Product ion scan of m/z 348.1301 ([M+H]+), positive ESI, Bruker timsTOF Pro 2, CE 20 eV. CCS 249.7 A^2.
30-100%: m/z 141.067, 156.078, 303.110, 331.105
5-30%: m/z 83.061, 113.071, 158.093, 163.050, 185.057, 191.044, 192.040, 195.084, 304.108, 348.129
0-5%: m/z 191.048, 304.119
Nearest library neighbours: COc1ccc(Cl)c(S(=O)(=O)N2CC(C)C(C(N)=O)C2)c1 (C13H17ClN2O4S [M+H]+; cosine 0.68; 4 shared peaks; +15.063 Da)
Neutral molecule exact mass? 347.1230
Top-ranked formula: C15H17N5O5
Which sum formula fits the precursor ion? C15H18N5O5+
Name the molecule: 4-(carbamoylmethyl)-N-[5-(2-methylfuran-3-yl)-1,2-oxazol-3-yl]-3-oxopiperazine-1-carboxamide
Translate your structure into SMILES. Cc1occc1-c1cc(NC(=O)N2CCN(CC(N)=O)C(=O)C2)no1
